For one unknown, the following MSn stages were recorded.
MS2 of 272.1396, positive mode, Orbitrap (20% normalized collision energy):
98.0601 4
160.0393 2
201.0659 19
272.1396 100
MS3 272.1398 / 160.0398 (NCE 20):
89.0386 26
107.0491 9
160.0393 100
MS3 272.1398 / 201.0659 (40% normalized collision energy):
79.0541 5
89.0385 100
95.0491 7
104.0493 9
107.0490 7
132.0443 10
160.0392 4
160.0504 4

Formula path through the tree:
C15H18N3O2+, minus C4H9N gives C11H9N2O2+
Question: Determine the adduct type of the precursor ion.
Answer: [M+H]+
Question: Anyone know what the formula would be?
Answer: C15H17N3O2
Question: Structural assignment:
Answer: Cc1nnc(Cc2ccc(C(=O)N3CCCC3)cc2)o1
